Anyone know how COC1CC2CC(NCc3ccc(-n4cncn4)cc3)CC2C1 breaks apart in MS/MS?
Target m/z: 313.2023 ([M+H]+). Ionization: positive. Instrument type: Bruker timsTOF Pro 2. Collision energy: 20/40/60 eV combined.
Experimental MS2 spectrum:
77.0389 22 C6H5+
78.0340 5
79.0544 4 C6H7+
104.0498 69 C7H6N+
131.0608 32
158.0719 100 C9H8N3+
175.0983 2 C9H11N4+
313.2033 62 C18H25N4O+
